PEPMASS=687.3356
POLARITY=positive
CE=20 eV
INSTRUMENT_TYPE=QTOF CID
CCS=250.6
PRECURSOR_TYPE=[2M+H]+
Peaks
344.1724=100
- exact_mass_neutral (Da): 343.1644
- Which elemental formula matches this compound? C17H21N5O3
- Exercise: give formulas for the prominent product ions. 344.1724 C17H22N5O3+
